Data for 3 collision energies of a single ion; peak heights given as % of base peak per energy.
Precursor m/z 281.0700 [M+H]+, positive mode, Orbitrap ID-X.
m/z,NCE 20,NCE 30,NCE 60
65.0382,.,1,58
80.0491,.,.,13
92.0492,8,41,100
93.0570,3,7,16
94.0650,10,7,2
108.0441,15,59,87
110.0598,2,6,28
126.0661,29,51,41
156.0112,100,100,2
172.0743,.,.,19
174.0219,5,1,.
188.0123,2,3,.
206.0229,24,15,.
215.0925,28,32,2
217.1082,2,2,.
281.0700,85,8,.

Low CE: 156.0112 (C6H6NO2S+) most intense. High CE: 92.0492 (C6H6N+) most intense.
Key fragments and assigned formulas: 156.0112 C6H6NO2S+; 126.0661 C5H8N3O+; 93.0570 C6H7N+; 92.0492 C6H6N+
Provide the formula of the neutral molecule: C11H12N4O3S
Predicted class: Benzenoids > Benzene and substituted derivatives > Benzenesulfonamides
Give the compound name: sulfameter
Inferred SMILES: COc1cnc(NS(=O)(=O)c2ccc(N)cc2)nc1
